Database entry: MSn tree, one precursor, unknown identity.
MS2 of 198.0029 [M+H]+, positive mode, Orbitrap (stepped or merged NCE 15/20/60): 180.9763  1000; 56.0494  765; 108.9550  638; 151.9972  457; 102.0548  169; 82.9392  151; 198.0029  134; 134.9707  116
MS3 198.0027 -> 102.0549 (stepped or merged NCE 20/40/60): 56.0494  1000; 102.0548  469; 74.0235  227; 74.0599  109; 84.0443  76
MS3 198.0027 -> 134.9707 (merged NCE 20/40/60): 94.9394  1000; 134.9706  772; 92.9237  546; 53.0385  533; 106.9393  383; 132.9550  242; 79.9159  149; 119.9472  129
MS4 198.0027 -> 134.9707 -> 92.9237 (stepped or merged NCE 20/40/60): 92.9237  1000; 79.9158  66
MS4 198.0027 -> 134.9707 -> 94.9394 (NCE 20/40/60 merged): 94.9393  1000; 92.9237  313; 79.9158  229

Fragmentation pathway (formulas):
C5H12NO2Se+ -(CH4Se)-> C4H8NO2+
C5H12NO2Se+ -(CH5NO2)-> C4H7Se+ -(C3H6)-> CHSe+
C5H12NO2Se+ -(CH5NO2)-> C4H7Se+ -(C3H4)-> CH3Se+
Formula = C5H11NO2Se
Np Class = Amino acids and Peptides; Small peptides
Smiles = C[Se]CCC(N)C(=O)O
Name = L-selenomethionine
Reported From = Homo sapiens, Allium sativum
